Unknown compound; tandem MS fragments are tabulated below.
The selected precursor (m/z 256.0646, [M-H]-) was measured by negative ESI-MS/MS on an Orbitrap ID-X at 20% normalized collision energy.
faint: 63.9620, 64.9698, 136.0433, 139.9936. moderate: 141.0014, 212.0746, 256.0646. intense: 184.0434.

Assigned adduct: [M-H]-. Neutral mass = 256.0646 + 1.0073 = 257.0719 Da.
Formula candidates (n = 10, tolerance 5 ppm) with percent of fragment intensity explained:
C14H12ClN3 -0.4 ppm, 0%
C11H15NO4S -1.2 ppm, 100%
C6H16ClN5O2S +2.2 ppm, 6%
C9H9F2N5O2 -2.2 ppm, 85%
C12H8FN5O +2.3 ppm, 0%
Evidence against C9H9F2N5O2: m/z 141.0014 is matched only by C6H5O2S- from C11H15NO4S.
Chosen: C11H15NO4S. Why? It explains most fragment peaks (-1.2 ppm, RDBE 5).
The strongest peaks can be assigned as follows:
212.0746 C10H14NO2S-, loss of carbon dioxide (CO2)
184.0434 C8H10NO2S-, loss of C3H4O2
141.0014 C6H5O2S-, loss of C5H9NO2
139.9936 C6H4O2S-, loss of C5H10NO2
These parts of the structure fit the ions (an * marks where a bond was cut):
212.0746 *c1ccc(S(=O)(=O)N(CC)CC)cc1
141.0014 *c1ccc(S(*)(=O)=O)cc1
139.9936 *c1ccc(S(*)(=O)=O)cc1
Class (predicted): Benzenesulfonamides
Solution: Etebenecid (C11H15NO4S), SMILES CCN(CC)S(=O)(=O)c1ccc(C(=O)O)cc1.
